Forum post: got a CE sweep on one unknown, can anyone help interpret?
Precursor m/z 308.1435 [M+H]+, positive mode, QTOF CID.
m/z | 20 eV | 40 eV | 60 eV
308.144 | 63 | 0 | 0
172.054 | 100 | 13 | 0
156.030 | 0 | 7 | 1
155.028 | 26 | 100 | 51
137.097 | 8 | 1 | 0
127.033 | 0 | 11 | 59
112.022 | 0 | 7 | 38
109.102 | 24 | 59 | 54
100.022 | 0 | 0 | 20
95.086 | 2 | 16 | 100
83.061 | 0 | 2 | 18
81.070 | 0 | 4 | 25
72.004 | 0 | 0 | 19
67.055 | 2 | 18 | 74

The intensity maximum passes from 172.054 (C6H10N3OS+) at low energy to 95.086 (C7H11+) at high energy.
- Determine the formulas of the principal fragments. 172.054 C6H10N3OS+, 155.028 C6H7N2OS+, 127.033 C5H7N2S+, 112.022 C5H6NS+, 109.102 C8H13+, 100.022 C4H6NS+, 95.086 C7H11+, 81.070 C6H9+
- Empirical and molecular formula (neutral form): C15H21N3O2S
- Structure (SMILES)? Cc1nc(CNC(=O)CC2CC3CCC2C3)sc1C(N)=O
